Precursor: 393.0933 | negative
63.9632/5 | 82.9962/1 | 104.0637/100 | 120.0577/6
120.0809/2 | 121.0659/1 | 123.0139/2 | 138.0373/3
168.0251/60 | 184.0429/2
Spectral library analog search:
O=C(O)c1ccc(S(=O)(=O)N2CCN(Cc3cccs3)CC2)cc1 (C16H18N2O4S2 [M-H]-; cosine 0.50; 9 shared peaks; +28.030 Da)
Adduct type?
[M-H]-
Monoisotopic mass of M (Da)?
394.1021
What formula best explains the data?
C18H22N2O4S2
Give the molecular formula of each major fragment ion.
168.0251 C8H8O2S-; 104.0637 C8H8-; 63.9632 O2S-
Top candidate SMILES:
Cc1ccc(S(=O)(=O)N2CCN(Cc3csc(C(=O)O)c3)CC2)cc1C
Which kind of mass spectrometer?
Bruker timsTOF Pro 2
Collision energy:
60 eV
CCS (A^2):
182.4
